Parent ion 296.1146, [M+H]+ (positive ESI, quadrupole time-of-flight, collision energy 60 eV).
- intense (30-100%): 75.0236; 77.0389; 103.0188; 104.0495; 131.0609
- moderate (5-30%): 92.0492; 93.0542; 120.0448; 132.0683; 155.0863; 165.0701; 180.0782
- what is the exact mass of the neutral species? 295.1069
- Determine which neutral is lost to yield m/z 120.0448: C8H8N4O
- Which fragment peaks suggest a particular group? 77.0389 = phenyl
- What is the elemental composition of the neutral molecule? C15H13N5O2
- Resolved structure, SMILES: NC(=O)c1ccc(OCc2nnnn2-c2ccccc2)cc1
